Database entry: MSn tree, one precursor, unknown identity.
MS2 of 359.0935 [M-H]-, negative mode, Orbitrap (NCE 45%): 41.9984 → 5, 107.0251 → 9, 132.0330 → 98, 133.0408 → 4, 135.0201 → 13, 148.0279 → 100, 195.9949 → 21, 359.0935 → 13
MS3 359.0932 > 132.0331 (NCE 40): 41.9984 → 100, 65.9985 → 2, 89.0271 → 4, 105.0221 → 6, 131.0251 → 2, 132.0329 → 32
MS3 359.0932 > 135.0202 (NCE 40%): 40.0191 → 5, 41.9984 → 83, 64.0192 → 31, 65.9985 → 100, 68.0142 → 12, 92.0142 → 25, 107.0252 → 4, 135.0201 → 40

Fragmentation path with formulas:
C15H15N6O3S- -(C8H11N4O2S)-> C7H4N2O-
{"formula": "C15H16N6O3S", "smiles": "O=c1[nH]c2ccc(S(=O)(=O)N3CCN(c4cccnn4)CC3)cc2[nH]1"}
